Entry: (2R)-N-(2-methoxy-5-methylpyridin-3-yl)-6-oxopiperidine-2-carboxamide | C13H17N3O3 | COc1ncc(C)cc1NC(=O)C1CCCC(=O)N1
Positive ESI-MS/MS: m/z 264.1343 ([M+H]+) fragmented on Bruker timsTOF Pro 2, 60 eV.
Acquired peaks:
[(124.0637, 100) [C6H8N2O+]  (95.0607, 53) [C5H7N2+]  (96.0683, 48) [C5H8N2+]  (81.0454, 13) [C4H5N2+]  (98.0606, 12) [C5H8NO+]  (70.0660, 6) [C4H8N+]  (78.0348, 6) [C5H4N+]  (105.0449, 6) [C6H5N2+]  (107.0609, 5) [C6H7N2+]  (80.0502, 5) [C5H6N+]  (150.0433, 4) [C7H6N2O2+]  (68.0502, 3) [C4H6N+]  (109.0523, 2) [C6H7NO+]]
Ion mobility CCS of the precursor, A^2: 164.0
